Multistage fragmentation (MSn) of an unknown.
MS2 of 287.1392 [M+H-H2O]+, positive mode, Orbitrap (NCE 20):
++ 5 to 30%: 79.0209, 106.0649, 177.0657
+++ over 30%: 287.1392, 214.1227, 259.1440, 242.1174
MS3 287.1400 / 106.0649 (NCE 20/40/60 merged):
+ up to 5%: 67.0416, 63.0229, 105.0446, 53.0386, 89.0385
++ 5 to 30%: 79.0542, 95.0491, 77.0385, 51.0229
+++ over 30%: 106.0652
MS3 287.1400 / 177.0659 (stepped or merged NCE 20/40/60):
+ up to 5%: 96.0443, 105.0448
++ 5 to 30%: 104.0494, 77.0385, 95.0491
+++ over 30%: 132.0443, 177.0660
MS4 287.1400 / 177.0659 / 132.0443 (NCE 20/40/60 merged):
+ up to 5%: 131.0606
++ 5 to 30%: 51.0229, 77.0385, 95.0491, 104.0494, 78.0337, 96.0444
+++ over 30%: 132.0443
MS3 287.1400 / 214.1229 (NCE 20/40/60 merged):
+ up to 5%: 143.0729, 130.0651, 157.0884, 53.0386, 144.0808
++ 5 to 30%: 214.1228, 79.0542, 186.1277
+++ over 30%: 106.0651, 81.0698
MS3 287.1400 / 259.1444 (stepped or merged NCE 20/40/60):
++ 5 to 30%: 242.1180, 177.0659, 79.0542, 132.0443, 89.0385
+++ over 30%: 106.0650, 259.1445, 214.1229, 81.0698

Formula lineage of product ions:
C16H19N2O3+, minus C9H11NO3 gives C7H8N+
C16H19N2O3+, minus C7H10O gives C9H9N2O2+, minus CH3NO gives C8H6NO+
C16H19N2O3+, minus C2H3NO2 gives C14H16NO+
C16H19N2O3+, minus CO gives C15H19N2O2+
{"formula": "C16H20N2O4", "smiles": "NC(=O)Cc1ccc(NC(=O)C2CCCC(C(=O)O)C2)cc1"}
